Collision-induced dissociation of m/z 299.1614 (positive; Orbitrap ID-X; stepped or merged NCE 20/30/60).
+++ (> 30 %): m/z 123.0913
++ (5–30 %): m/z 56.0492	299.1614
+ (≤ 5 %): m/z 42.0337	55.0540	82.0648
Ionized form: [M+H]+
Elemental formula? C15H18N6O
What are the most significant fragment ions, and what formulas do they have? 123.0913 C7H11N2+
Which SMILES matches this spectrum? Cc1nn(C)c(C)c1CC(C)c1nc(-c2cnccn2)no1
